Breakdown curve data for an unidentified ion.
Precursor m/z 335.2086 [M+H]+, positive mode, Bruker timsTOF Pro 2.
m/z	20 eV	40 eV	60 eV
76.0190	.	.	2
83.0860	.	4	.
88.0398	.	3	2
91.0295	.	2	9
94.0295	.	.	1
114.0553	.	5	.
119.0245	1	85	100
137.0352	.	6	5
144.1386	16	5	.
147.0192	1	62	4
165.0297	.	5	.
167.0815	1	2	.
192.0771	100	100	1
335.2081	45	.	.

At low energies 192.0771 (C9H10N3O2+) dominates the spectrum; 119.0245 (C6H3N2O+) does so at high energies.
FORMULA	C17H26N4O3
SMILES	CC(C)CC1COCCN1C(=O)Nc1ccnc(C(=O)N(C)C)c1
